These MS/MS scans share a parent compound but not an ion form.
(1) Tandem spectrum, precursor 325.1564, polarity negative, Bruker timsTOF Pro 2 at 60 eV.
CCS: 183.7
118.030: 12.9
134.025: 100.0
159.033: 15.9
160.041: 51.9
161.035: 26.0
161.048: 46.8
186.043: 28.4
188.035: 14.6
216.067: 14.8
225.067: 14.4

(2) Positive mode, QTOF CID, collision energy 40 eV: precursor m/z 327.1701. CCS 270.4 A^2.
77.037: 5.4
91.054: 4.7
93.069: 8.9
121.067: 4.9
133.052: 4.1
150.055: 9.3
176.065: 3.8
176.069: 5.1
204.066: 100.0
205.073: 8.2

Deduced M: 326.1637 from 325.1564 as [M-H]-, 326.1628 from 327.1701 as [M+H]+.
{"formula": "C19H22N2O3", "fragments": "from the [M-H]- precursor, 186.043 C10H6N2O2-; 161.048 C9H7NO2-; 161.035 C8H5N2O2-; 160.041 C9H6NO2-; 159.033 C9H5NO2-", "smiles": "COc1ccc(NC(=O)C2CC3C=CC2C3)c(C(=O)NC2CC2)c1"}
